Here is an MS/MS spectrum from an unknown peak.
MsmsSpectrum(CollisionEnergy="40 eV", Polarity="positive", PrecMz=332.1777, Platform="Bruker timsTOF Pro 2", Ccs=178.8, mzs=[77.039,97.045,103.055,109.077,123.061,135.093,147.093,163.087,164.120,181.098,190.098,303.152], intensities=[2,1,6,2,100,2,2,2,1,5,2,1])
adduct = [M+H]+
formula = C18H22FN3O2
smiles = N1(Cc2cc(F)ccc2C)CC(C(=O)O)C(c2cnn(C)c2C)C1
